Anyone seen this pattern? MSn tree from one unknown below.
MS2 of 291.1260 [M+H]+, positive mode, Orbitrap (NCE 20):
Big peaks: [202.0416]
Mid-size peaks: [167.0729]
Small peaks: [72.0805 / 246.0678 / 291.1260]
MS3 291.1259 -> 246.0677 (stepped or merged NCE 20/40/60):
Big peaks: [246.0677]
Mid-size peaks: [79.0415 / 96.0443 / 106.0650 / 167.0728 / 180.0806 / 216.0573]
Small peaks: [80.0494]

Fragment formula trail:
C16H20ClN2O+ -(C2H7N)-> C14H13ClNO+
Q: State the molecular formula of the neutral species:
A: C16H19ClN2O
Q: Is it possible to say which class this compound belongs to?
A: Benzylethers
Q: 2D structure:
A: CN(C)CCOC(c1ccc(Cl)cc1)c1ccccn1
Q: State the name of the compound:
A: carbinoxamine
